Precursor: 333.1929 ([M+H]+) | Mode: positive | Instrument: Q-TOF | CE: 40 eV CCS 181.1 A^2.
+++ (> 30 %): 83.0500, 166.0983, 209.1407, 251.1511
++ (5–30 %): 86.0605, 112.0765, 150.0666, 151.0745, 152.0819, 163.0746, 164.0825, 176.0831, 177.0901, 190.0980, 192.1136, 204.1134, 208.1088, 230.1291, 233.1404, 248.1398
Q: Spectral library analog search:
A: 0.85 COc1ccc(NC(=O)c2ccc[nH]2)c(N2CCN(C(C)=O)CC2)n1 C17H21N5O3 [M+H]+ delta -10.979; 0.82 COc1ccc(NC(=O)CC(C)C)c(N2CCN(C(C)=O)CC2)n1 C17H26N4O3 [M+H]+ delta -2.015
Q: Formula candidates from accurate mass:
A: C17H24N4O3 (+2.4 ppm), C16H28O7 (+6.4 ppm), C10H21FN10O2 (+7.0 ppm), C14H28N4O3S (-7.8 ppm), C22H24N2O (-9.8 ppm); 25 CHNOPSFCl formulas within 10 ppm
Q: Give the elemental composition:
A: C17H24N4O3
Q: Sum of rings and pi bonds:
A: 8
Q: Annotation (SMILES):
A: c1(NC(=O)C2CC2C)ccc(OC)nc1N1CCN(C(C)=O)CC1
Q: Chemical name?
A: N-[2-(4-acetylpiperazin-1-yl)-6-methoxypyridin-3-yl]-2-methylcyclopropane-1-carboxamide
